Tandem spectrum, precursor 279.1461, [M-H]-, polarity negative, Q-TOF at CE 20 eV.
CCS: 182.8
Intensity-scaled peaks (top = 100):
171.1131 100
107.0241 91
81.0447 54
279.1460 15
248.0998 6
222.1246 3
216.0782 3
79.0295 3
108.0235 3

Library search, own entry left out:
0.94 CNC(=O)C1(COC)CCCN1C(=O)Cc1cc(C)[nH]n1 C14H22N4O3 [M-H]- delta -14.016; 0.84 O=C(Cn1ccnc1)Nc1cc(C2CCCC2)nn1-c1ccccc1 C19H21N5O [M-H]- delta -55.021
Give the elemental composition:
C13H20N4O3
Formula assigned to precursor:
C13H19N4O3-
Annotation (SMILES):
O(C)CC1(C(=O)NC)CCCN1C(=O)Cc1ccn[nH]1
Compound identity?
2-(methoxymethyl)-N-methyl-1-[2-(1H-pyrazol-5-yl)acetyl]pyrrolidine-2-carboxamide
